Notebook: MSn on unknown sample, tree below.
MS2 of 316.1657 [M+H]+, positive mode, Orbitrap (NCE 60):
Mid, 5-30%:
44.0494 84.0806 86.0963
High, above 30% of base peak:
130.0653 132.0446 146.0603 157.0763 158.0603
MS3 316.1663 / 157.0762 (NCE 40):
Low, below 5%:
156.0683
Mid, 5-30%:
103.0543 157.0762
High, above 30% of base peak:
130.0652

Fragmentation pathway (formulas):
C17H22N3O3+, minus C7H13NO3 gives C10H9N2+
formula	C17H21N3O3
class	Pyrroloindoles
smiles	CC(C)CC1NC(=O)C2CC3(O)c4ccccc4NC3N2C1=O
